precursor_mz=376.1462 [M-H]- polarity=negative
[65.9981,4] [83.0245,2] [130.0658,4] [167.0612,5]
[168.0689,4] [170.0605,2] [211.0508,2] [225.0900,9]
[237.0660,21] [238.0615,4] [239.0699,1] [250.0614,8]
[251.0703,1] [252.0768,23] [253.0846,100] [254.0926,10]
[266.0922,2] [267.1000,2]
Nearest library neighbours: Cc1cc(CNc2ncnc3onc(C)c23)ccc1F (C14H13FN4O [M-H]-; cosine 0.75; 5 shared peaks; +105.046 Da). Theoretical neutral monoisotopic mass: 377.1540. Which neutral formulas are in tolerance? C22H20FN3O2 (-1.3 ppm), C25H19N3O (+1.8 ppm), C18H29Cl2NO3 (+2.7 ppm); 46 CHNOPSFCl formulas within 5 ppm. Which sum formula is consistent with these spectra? C22H20FN3O2. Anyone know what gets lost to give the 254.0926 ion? C8H7F. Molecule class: Organic acids and derivatives > Carboxylic acids and derivatives > Amino acids, peptides, and analogues. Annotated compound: IM-12. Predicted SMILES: Cc1[nH]c2ccccc2c1C1=C(NCCc2ccc(F)cc2)C(=O)N(C)C1=O. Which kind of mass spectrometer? Orbitrap ID-X. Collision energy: NCE 45.
